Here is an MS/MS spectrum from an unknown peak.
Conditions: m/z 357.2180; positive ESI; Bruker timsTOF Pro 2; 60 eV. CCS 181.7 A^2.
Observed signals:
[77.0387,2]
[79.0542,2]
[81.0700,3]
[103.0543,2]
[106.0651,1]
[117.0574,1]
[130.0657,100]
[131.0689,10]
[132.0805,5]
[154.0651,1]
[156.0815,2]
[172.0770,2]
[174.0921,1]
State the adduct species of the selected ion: [M+H]+. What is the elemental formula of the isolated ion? C21H29N2O3+. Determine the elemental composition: C21H28N2O3. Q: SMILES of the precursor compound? CC(=O)N1CC(CCC(=O)N2CCOCC23CCCC3)c2ccccc21.
